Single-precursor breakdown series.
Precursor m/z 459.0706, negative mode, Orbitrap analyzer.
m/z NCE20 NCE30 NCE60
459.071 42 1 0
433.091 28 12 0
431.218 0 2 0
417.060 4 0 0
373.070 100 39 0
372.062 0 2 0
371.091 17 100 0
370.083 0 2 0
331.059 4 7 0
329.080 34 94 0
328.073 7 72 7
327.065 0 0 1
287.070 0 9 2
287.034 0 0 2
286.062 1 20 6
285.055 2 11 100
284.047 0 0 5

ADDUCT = [M-H]-
FRAGMENTS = 373.070 C22H13O6-; 371.091 C23H15O5-; 329.080 C21H13O4-; 328.073 C21H12O4-
FORMULA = C25H16O9
SMILES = CC(=O)Oc1ccc2c(c1)Oc1cc(OC(C)=O)ccc1C21OC(=O)c2cc(C(=O)O)ccc21
NAME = 5-Carboxyfluorescein diacetate
